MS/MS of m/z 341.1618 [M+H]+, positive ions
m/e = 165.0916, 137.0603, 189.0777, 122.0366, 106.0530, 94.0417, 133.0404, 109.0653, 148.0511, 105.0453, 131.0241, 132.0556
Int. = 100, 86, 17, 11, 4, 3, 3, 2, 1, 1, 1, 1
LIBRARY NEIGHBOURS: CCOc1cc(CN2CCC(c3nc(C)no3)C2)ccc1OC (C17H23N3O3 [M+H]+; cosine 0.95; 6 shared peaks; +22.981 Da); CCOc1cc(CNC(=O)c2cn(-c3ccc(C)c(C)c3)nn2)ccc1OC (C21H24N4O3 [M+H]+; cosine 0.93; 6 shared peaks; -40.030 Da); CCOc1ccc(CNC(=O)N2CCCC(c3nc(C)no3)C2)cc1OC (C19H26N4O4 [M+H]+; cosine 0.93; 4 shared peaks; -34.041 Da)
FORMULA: C18H20N4O3
PRECURSOR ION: C18H21N4O3+
RDBE: 11
GROUPS: methoxy; benzene ring; pyridine
SMILES: CCOc1cc(CNc2cc(-c3nc(C)no3)ccn2)ccc1OC
INSTRUMENT: Bruker timsTOF Pro 2
COLLISION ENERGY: 40 eV
CCS: 187.3
